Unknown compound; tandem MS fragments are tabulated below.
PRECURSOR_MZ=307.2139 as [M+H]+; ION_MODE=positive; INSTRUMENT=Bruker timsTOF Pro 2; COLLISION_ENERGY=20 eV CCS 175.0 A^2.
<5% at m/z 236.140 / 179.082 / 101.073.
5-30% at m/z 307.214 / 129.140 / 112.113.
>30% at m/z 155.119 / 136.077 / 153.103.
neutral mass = 306.2056
precursor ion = C16H27N4O2+
fragments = 236.140 C12H18N3O2+, 155.119 C8H15N2O+, 153.103 C8H13N2O+, 136.077 C8H10NO+, 129.140 C7H17N2+, 112.113 C7H14N+
neutral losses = C4H9N (pyrrolidine) to 236.140
formula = C16H26N4O2
rdbe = 6
groups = tertiary amine; urea; pyridine; pyrrolidine
smiles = Cc1cc(C)c(CNC(=O)NC(C)CN2CCCC2)c(=O)[nH]1
